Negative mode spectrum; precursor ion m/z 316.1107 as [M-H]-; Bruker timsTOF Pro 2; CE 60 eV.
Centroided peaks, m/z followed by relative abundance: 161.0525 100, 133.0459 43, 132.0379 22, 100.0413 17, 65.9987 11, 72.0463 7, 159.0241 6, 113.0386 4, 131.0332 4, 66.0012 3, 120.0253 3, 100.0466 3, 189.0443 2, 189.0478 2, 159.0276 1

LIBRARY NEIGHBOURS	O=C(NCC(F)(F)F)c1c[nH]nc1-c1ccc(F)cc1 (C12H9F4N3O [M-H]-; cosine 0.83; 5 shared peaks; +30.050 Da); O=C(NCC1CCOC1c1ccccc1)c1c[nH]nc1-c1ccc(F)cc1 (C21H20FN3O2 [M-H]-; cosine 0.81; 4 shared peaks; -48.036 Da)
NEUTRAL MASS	317.1176
CANDIDATE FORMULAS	C16H16FN3O3 (+1.3 ppm), C13H17F2N3O4 (-2.3 ppm), C13H23ClF3NS (-3.8 ppm), C9H19N9S2 (-7.9 ppm), C14H15F4N3O (+9.0 ppm); 50 CHNOPSFCl formulas within 10 ppm
FORMULA	C16H16FN3O3
SMILES	c1[nH]nc(-c2ccc(F)cc2)c1C(=O)OC1CCN(C(C)=O)C1
